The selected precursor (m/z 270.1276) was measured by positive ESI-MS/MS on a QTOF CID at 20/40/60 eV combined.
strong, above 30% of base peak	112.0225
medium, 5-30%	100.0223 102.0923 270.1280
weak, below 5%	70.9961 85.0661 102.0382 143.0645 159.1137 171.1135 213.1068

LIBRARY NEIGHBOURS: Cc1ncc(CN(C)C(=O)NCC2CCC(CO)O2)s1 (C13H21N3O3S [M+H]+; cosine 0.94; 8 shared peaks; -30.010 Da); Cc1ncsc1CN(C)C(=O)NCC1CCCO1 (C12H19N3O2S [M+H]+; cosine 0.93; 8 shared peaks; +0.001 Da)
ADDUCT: [M+H]+
NEUTRAL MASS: 269.1198
FORMULA: C12H19N3O2S
GROUPS: urea, thiazole
SMILES: Cc1ncc(CN(C)C(=O)NCC2CCCO2)s1
